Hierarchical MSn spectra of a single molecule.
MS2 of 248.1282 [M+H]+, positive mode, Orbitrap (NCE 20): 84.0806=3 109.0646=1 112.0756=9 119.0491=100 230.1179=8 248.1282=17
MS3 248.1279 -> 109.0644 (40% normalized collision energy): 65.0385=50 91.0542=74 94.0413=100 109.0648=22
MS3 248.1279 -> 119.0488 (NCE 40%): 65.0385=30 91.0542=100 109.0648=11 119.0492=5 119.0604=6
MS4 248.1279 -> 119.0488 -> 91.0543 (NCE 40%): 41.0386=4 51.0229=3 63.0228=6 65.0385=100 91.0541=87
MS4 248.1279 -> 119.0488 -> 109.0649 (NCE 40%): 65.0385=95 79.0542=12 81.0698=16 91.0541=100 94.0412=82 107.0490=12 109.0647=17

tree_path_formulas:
C14H18NO3+ -(C6H11NO2)-> C8H7O+ -(CO)-> C7H7+
FORMULA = C14H17NO3
SMILES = Cc1ccc(C(=O)N2CCCC(C(=O)O)C2)cc1
